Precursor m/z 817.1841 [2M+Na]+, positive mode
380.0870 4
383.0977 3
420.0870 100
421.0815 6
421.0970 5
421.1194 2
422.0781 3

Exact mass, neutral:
397.0960
Molecular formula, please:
C18H21Cl2N3O3
Instrument:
Bruker timsTOF Pro 2
CE:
40 eV
Collision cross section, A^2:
270.1
